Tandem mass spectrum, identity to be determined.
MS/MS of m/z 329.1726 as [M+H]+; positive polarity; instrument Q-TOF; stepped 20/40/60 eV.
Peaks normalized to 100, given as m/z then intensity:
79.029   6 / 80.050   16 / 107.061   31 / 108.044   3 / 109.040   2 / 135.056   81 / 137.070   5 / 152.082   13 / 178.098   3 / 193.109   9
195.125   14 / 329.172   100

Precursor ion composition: C16H21N6O2+
Fragment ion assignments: 135.056 C7H7N2O+, 107.061 C6H7N2+, 80.050 C5H6N+
Top-ranked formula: C16H20N6O2
Sum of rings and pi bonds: 10
Please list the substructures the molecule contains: amide; methoxy; piperazine; pyrimidine
In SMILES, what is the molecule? CCc1ncncc1C(=O)N1CCN(c2nccc(OC)n2)CC1
